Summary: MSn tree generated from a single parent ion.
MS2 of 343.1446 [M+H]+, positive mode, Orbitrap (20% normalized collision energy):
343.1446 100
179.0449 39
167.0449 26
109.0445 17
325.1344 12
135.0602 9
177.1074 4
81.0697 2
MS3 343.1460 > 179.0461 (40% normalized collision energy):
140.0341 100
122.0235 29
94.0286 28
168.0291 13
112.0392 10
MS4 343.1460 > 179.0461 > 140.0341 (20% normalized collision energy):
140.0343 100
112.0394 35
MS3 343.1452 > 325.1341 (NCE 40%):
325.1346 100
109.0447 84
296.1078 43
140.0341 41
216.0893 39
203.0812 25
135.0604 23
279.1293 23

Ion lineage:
C19H20FN2O3+ -(C11H13F)-> C8H7N2O3+ -(C2HN)-> C6H6NO3+
C19H20FN2O3+ -(H2O)-> C19H18FN2O2+
FORMULA: C19H19FN2O3
SMILES: O=C(O)c1cccc(C(=O)N2CCCCC2Cc2ccc(F)cc2)n1
